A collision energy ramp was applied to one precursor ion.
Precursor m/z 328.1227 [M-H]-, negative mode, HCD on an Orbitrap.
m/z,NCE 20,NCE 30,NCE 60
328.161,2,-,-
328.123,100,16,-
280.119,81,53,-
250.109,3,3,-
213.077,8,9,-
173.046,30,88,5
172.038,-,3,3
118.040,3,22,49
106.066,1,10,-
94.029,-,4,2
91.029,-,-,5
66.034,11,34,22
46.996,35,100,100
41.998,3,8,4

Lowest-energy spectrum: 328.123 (C16H18N5OS-) on top. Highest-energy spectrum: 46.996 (CH3S-) on top.
Question: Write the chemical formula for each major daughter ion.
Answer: 280.119 C15H14N5O-, 173.046 C8H5N4O-, 118.040 C6H4N3-, 66.034 C4H4N-, 46.996 CH3S-
Question: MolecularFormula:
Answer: C16H19N5OS
Question: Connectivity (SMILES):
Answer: n12ccccc1nnc2CNC(=O)C(CCSC)n1cccc1
